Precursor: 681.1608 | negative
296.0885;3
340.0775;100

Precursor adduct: [2M-H]-
What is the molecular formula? C14H16FN3O4S
Major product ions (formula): 340.0775 C14H15FN3O4S-
What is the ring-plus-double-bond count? 8
Instrument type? Bruker timsTOF Pro 2
Which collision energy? 20 eV
CCS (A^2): 240.2
